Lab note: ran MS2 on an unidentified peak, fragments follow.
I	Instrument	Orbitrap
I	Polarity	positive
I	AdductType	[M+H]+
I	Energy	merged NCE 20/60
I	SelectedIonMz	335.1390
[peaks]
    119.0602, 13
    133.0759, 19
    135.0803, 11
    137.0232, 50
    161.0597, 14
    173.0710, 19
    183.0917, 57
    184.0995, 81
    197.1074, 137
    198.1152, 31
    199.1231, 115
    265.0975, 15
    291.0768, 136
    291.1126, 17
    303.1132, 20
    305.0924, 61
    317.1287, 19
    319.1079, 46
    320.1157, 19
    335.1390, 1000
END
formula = C20H18N2O3
smiles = CC(C)c1oc2cc(O)ccc2c(=O)c1-c1nc2ccccc2n1C
